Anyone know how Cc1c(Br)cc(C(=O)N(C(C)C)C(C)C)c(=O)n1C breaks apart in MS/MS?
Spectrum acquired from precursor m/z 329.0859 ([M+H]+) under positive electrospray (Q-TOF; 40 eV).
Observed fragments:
169.9602|0.07
171.9759|0.04
184.9476|0.03
199.9713|0.03
226.9818|0.12
227.9661|1.00
